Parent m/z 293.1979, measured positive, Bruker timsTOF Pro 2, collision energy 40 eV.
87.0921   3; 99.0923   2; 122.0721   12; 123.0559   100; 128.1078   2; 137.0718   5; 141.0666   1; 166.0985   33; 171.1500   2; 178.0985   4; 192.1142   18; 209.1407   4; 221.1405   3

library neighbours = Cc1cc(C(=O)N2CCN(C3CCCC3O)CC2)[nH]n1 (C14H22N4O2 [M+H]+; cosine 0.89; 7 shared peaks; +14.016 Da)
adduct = [M+H]+
candidate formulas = C15H24N4O2 (+2.4 ppm), C13H29N2O3P (-3.3 ppm), C14H28O6 (+7.0 ppm), C12H28N4O2S (-9.2 ppm); 10 CHNOPSFCl formulas within 10 ppm
formula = C15H24N4O2
precursor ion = C15H25N4O2+
smiles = CCc1cc(C(=O)N2CCN(C3CCOCC3)CC2)[nH]n1
name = 1-(3-ethyl-1H-pyrazole-5-carbonyl)-4-(oxan-4-yl)piperazine
